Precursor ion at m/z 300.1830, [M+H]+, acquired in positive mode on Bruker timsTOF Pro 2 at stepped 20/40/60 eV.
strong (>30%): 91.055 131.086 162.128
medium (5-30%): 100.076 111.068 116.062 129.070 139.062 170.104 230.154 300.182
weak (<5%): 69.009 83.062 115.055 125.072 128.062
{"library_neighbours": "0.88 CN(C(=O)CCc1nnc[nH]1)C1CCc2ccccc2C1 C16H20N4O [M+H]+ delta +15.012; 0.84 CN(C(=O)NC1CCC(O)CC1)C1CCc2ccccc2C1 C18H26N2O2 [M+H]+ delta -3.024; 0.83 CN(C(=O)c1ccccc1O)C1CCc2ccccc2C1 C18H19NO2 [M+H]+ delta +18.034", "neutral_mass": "299.1746", "formula": "C16H21N5O", "fragments": "230.154 C15H20NO+; 162.128 C11H16N+; 139.062 C5H7N4O+; 131.086 C10H11+; 116.062 C9H8+; 111.068 C4H7N4+; 100.076 C5H10NO+; 91.055 C7H7+", "rdbe": "9", "groups": "amide, benzene ring", "smiles": "C(=O)(CCCc1nnn[nH]1)N(C)C1CCc2ccccc2C1", "name": "N-methyl-N-(1,2,3,4-tetrahydronaphthalen-2-yl)-4-(1H-1,2,3,4-tetrazol-5-yl)butanamide"}
